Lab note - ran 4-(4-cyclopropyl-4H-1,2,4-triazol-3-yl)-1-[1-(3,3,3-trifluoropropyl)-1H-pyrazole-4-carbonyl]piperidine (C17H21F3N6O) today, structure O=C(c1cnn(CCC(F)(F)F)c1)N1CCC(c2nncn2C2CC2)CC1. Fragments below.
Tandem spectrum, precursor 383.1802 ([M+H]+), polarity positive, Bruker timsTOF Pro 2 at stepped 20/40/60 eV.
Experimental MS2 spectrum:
{"peakList": [[95.025, 0.33, "C4H3N2O+"], [191.044, 1.00, "C7H6F3N2O+"], [191.130, 0.03, "C10H15N4+"], [219.125, 0.19, "C11H15N4O+"], [383.182, 0.74, "C17H22F3N6O+"]]}
